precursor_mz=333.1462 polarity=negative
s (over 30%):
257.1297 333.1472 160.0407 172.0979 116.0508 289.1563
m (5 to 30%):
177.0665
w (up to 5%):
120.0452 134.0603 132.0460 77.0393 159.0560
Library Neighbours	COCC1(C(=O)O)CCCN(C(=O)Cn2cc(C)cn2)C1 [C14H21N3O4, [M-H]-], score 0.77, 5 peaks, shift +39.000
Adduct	[M-H]-
Neutral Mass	334.1529
Formula	C17H22N2O5
Neutral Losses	CO2 (carbon dioxide) to 289.1563
Rdbe	8
Smiles	COCC1(C(=O)O)CCCN(C(=O)CNC(=O)c2ccccc2)C1
Instrument	Bruker timsTOF Pro 2
Collision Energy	20/40/60 eV combined
Ccs	178.4
